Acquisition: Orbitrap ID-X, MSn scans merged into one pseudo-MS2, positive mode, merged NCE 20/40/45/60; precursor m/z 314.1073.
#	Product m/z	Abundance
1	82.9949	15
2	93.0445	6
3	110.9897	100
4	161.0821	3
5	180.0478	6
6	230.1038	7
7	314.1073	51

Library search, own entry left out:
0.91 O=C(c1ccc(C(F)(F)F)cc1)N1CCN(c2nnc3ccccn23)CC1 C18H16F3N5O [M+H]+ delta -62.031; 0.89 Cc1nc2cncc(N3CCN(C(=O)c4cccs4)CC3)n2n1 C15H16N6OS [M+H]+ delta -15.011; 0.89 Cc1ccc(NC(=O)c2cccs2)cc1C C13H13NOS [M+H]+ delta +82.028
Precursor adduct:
[M+H]+
Neutral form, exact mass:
313.0997
Which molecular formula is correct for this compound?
C15H15N5OS
Precursor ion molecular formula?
C15H16N5OS+
Which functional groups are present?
amide, pyridine, piperazine, thiophene
Structure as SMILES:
s1cccc1C(=O)N1CCN(c2nnc3ccccn23)CC1
Which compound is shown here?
1-(THIOPHENE-2-CARBONYL)-4-{[1,2,4]TRIAZOLO[4,3-A]PYRIDIN-3-YL}PIPERAZINE
